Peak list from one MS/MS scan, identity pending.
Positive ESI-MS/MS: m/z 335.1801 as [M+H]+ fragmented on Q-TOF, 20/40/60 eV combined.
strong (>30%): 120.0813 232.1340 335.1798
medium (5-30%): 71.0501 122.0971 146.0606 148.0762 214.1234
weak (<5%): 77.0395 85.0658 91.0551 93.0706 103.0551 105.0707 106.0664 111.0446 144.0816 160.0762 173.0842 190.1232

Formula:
C18H26N2O2S
Write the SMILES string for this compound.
C(=O)(CC1CCCO1)Nc1cc(CN2CCSCC2)ccc1C
